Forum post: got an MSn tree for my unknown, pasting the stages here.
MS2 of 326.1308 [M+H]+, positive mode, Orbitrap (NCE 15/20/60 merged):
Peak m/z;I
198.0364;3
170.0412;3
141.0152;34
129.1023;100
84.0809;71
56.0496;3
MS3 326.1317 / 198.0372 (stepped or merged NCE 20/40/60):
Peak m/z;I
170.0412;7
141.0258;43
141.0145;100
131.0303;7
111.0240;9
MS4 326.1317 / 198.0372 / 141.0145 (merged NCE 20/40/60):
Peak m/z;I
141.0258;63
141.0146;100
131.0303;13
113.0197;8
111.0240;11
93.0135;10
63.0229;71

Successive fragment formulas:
C15H18F2N3O3+, minus C6H12N2O gives C9H6F2NO2+, minus C2H3NO gives C7H3F2O+
FORMULA	C15H17F2N3O3
SMILES	C1(=O)NCCCCC1NC(=O)CNC(=O)c1ccc(F)c(F)c1
